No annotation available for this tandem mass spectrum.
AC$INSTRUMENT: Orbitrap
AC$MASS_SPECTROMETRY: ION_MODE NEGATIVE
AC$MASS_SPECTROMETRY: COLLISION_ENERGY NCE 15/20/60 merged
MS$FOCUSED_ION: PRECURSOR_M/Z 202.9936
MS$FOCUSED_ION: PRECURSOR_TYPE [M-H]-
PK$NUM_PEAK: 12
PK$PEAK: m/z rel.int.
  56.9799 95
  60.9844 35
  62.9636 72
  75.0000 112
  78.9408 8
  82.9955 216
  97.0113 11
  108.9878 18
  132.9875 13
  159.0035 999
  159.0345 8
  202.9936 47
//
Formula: C7H9O3PS
Smiles: CP(C)(=O)c1csc(C(=O)O)c1
Name: 4-(Dimethylphosphoryl)thiophene-2-carboxylic acid
